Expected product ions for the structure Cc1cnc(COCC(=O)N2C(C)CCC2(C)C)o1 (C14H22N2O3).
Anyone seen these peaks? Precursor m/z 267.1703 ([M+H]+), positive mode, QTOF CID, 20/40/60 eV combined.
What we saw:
<mz>96.045 267.171 172.134 154.051 97.102</mz>
<ab>100 41 36 20 6</ab>
<annotation>"C5H6NO+" "C14H23N2O3+" "C9H18NO2+" "C7H8NO3+" "C7H13+"</annotation>
